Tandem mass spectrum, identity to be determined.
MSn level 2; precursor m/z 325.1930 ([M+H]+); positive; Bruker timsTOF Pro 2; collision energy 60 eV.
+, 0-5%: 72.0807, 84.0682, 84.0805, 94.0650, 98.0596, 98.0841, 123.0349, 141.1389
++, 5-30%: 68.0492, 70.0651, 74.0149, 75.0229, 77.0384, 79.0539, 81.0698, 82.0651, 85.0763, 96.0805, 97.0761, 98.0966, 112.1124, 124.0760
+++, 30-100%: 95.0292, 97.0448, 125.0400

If [M+H]+ is correct, the neutral compound is 325.1930 - 1.0073 = 324.1857 Da.
Formula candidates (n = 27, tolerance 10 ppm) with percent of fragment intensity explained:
C17H25FN2O3 +2.5 ppm, 100%
C17H28N2O2S -4.4 ppm, 90%
C15H22F2N6 -5.2 ppm, 90%
Most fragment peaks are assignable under C17H25FN2O3, so it is kept (+2.5 ppm, RDBE 6).
Product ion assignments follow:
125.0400 C7H6FO+, loss of C10H20N2O2
124.0760 C7H10NO+, loss of C10H16FNO2
98.0966 C6H12N+, loss of C11H14FNO3
97.0448 C6H6F+, loss of C11H20N2O3
95.0292 C6H4F+, loss of C11H22N2O3
82.0651 C5H8N+, loss of C12H18FNO3
75.0229 C6H3+, loss of C11H23FN2O3
Bond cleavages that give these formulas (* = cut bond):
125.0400 *COc1cccc(F)c1
97.0448 *c1cccc(F)c1
95.0292 *c1cccc(F)c1
75.0229 *c1cccc(*)c1
The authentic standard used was 3-(3-fluorophenoxy)-1-[4-(2-hydroxy-2-methylpropyl)piperazin-1-yl]propan-1-one, C17H25FN2O3, SMILES CC(C)(O)CN1CCN(C(=O)CCOc2cccc(F)c2)CC1.
